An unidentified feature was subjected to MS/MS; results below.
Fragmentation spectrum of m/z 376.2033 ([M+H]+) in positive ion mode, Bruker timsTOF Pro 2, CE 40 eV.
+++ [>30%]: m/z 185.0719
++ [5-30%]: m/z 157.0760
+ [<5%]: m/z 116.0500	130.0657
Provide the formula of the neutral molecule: C23H25N3O2. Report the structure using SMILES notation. Cc1ccn(-c2ccc(C(=O)N3CCC(COc4ccccc4)CC3)cc2)n1.
